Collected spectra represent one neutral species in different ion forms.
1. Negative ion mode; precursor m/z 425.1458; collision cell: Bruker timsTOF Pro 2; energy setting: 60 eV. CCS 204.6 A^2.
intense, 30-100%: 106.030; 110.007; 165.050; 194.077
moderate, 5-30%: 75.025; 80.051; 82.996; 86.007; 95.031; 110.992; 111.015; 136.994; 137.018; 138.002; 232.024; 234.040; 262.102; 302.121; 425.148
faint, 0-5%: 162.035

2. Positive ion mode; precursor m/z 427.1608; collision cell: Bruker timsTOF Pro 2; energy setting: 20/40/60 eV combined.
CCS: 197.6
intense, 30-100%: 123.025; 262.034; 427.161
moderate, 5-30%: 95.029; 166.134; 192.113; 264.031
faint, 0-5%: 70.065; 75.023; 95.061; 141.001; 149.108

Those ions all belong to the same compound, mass 426.1531 from 425.1458 as [M-H]-; 426.1535 from 427.1608 as [M+H]+.
Formula: C22H23FN4O2S
Fragments: from the [M+H]+ precursor, 262.034 C13H9FNO2S+; 192.113 C10H14N3O+; 166.134 C9H16N3+; 123.025 C7H4FO+; 95.029 C6H4F+
Smiles: Cc1cc(NC(=O)c2cccc(F)c2)sc1C(=O)N1CCCC(c2ccnn2C)C1
